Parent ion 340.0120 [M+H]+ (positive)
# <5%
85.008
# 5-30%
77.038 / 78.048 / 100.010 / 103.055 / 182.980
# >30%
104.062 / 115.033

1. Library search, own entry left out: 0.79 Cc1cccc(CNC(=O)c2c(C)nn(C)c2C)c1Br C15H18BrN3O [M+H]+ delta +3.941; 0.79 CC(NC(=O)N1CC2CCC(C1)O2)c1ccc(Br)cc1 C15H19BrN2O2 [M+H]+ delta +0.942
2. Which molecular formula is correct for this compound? C13H14BrN3OS
3. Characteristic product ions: 77.038 = phenyl
4. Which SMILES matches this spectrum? CCc1nnsc1C(=O)NC(C)c1ccc(Br)cc1
5. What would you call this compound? N-[1-(4-bromophenyl)ethyl]-4-ethyl-1,2,3-thiadiazole-5-carboxamide
6. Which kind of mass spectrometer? Bruker timsTOF Pro 2
7. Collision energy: 60 eV
8. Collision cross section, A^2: 174.5
